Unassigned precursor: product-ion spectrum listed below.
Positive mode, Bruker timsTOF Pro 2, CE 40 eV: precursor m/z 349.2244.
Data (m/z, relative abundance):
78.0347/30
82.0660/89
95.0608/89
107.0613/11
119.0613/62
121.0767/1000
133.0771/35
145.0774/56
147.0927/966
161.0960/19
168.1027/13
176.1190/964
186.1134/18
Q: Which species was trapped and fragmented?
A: [M+H]+
Q: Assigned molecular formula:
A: C18H28N4O3
Q: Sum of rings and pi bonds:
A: 7
Q: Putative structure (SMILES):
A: COC1CC(CO)N(C(=O)CCN2CCN(c3ccccn3)CC2)C1
